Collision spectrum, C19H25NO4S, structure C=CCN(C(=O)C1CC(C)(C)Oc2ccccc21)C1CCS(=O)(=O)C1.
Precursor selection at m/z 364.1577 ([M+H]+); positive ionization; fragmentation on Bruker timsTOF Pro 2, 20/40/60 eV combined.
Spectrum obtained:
m/e;Relative intensity
96.0808;6
105.0714;7
107.0497;8
119.0505;10
128.0624;4
131.0501;5
133.0299;6
145.0663;16
146.0732;15
147.0815;10
160.0794;4
161.0973;100
171.0799;7
176.0743;32
190.0984;5
364.1553;20
